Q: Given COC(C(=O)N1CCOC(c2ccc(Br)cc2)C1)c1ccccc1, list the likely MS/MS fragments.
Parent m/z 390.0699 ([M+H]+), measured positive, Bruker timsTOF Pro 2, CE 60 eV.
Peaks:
> 30 %: [91.054,105.070,130.066]
5–30 %: [77.038,79.054,103.055,104.062,132.082]
